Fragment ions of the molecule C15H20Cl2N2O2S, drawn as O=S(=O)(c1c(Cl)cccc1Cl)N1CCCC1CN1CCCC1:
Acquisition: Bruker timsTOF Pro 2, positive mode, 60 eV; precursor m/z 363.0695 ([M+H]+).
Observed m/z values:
144.9613 (100), 84.0820 (91), 160.9562 (43), 108.9848 (29), 132.9613 (26), 110.0976 (25), 172.9674 (23), 208.9231 (11), 82.0660 (8), 136.1129 (8), 96.0819 (7), 70.0664 (6), 108.0816 (5), 124.1125 (3), 83.0736 (3), 192.9282 (3), 122.0975 (2), 74.0161 (2)
CCS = 172.0
